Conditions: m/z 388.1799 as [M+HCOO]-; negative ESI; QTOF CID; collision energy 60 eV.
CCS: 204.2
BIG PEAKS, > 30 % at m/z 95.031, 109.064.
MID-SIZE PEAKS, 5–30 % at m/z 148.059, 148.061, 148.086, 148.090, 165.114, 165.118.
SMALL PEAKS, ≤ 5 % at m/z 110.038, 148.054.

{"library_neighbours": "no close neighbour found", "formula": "C18H22FN5O", "precursor_ion": "C19H23FN5O3-", "rdbe": "10", "groups": "urea; benzene ring; aryl fluoride", "smiles": "CCc1nc2n(n1)CC(NC(=O)NC1CC1c1cccc(F)c1)CC2"}
